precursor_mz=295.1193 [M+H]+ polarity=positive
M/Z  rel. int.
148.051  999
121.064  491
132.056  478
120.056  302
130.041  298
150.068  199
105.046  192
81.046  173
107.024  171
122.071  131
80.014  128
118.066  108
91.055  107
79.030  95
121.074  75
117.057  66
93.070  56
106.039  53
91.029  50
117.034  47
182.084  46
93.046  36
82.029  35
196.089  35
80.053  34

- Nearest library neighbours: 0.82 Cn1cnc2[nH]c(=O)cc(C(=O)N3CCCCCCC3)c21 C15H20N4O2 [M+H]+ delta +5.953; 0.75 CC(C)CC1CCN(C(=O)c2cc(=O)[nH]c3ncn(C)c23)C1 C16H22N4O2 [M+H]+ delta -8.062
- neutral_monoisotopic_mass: 294.1117
- So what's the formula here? C16H14N4O2
- Diagnostic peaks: 91.055 = benzyl/tropylium
- Tentative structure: Cn1cnc2[nH]c(=O)cc(C(=O)N3Cc4ccccc4C3)c21
- Best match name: 7-(2,3-dihydro-1H-isoindole-2-carbonyl)-1-methyl-1H,4H,5H-imidazo[4,5-b]pyridin-5-one
- Which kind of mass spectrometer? Bruker timsTOF Pro 2
- Energy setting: 60 eV
- CCS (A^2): 261.8
